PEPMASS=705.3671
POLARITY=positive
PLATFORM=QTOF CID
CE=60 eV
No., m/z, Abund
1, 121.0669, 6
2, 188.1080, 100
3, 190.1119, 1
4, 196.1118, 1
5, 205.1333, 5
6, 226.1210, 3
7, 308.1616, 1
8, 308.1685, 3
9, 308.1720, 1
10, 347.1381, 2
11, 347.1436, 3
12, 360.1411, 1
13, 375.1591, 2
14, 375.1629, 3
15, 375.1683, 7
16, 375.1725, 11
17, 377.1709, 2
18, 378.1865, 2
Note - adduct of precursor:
[2M+H]+
Which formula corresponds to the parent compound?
C21H24N2O3
Structure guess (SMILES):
COc1ccccc1CC(=O)NCc1cccc(NC(=O)C2CCC2)c1
